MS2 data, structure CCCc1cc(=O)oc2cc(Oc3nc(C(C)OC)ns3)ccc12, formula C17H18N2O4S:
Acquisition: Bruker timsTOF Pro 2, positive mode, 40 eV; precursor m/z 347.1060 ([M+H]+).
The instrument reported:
m/e	I %	Annotation
91.055	25
119.086	37
131.086	28	C10H11+
147.081	28	C10H11O+
148.052	21	C9H8O2+
175.039	55	C10H7O3+
175.076	100	C11H11O2+
203.071	30	C12H11O3+
